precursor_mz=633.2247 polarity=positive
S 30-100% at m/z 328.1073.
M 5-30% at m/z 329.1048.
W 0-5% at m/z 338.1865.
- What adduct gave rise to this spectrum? [2M+Na]+
- Elemental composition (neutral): C15H16FN3O3
- Ring/double-bond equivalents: 9
- Instrument: Bruker timsTOF Pro 2
- Energy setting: 20/40/60 eV combined
- Collision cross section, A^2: 266.7
